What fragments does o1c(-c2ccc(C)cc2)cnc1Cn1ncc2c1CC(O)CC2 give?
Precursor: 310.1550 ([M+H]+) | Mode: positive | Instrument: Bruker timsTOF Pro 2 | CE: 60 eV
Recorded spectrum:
119.050 40
117.070 100
115.055 67
91.054 65
Ion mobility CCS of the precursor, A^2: 180.1
